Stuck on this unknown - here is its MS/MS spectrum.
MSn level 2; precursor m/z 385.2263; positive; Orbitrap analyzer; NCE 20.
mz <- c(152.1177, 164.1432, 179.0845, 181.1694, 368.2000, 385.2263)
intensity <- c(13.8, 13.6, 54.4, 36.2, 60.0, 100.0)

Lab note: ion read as [M+H]+, so M = 385.2263 - 1.0073 = 384.2190 Da.
Taking C18H32N4O3S from the 27 candidates at 5 ppm (-1.3 ppm error, RDBE 5).
Main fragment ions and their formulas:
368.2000 C18H30N3O3S+, loss of ammonia (H3N)
181.1694 C11H21N2+, loss of C7H12N2O3S
179.0845 C6H15N2O2S+, loss of C12H18N2O
164.1432 C11H18N+, loss of C7H15N3O3S
152.1177 C8H14N3+, loss of C10H19NO3S
Candidate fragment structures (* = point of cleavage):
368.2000 *C1(CNC(=O)NCC2CCCN2S(C)(=O)=O)C2CC3CC(C2)CC1C3
181.1694 *NCC1(N)C2CC3CC(C2)CC1C3
179.0845 *NCC1CCCN1S(C)(=O)=O
164.1432 *CC1(N)C2CC3CC(C2)CC1C3
Conclusion: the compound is CS(=O)(=O)N1CCCC1CNC(=O)NCC1(N)C2CC3CC(C2)CC1C3, formula C18H32N4O3S.
